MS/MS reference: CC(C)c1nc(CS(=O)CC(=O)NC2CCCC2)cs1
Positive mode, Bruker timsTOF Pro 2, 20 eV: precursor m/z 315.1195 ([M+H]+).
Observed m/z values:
140.0538;100 [C7H10NS+],142.0549;8,158.0644;25 [C7H12NOS+],186.0411;2 [C8H12NS2+],297.1095;90 [C14H21N2OS2+],299.1054;11,315.1198;6 [C14H23N2O2S2+]
Ion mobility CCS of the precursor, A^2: 173.4
